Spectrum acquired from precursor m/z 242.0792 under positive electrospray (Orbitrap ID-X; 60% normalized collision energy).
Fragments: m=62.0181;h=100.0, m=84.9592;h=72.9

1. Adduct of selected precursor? [M+Na]+
2. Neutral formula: C12H13NO3
3. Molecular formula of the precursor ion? C12H13NNaO3+
